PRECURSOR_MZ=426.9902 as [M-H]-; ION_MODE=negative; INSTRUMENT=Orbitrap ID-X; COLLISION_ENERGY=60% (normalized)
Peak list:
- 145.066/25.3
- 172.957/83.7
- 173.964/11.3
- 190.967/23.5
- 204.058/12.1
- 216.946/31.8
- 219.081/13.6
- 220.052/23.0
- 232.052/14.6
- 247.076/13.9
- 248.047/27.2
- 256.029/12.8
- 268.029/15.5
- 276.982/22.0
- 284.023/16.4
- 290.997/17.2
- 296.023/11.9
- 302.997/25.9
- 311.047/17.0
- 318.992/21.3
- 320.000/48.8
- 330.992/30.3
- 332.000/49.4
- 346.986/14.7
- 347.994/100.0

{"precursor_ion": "C19H14Cl3O5-", "formula": "C19H15Cl3O5", "groups": "lactone, phenol, benzene ring, aryl chloride", "smiles": "CC=C(C)c1c(Cl)c(O)c(C)c2c1Oc1c(Cl)c(O)c(Cl)c(C)c1C(=O)O2", "name": "Ustin", "main_family": "Trichocomaceae"}
